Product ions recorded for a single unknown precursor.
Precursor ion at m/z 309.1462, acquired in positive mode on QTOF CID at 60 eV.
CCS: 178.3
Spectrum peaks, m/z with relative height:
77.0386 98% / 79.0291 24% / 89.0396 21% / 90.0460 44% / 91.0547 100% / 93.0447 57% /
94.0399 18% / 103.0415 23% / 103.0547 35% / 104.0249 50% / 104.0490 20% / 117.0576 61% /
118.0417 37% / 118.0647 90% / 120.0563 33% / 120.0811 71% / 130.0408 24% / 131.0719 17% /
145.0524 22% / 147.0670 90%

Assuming [M+H]+, what neutral mass results? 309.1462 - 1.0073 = 308.1389 Da.
Taking C16H16N6O from the 36 candidates at 10 ppm (+1.2 ppm error, RDBE 12).
Proposed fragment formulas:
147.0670 C7H7N4+, loss of C9H10N2O
120.0811 C8H10N+, loss of C8H7N5O
118.0647 C8H8N+, loss of C8H9N5O
117.0576 C8H7N+, loss of C8H10N5O
77.0386 C6H5+, loss of C10H12N6O; phenyl
These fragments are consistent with 4-[4-(3-cyanopyrazin-2-yl)piperazin-1-yl]benzamide, C16H16N6O (N#Cc1nccnc1N1CCN(c2ccc(C(N)=O)cc2)CC1).
